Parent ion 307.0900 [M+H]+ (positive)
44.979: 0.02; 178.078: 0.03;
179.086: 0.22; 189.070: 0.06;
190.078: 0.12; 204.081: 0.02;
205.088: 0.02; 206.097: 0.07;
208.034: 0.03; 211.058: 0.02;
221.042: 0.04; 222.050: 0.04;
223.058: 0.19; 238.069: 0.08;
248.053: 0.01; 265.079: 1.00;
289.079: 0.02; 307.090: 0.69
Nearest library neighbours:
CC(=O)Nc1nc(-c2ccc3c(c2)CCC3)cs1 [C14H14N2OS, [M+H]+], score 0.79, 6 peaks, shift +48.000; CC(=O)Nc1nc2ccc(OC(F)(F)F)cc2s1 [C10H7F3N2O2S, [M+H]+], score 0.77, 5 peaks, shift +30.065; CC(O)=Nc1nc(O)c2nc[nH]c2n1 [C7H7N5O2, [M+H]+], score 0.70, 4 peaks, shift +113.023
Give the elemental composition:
C18H14N2OS
Observed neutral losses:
C2H2O (ketene) to 265.079
Anyone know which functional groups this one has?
amide, benzene ring, thiazole
What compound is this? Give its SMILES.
CC(=O)Nc1nc(-c2ccc3c(c2)Cc2ccccc2-3)cs1
Instrument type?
Orbitrap ID-X
Energy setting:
NCE 20/30/60 merged
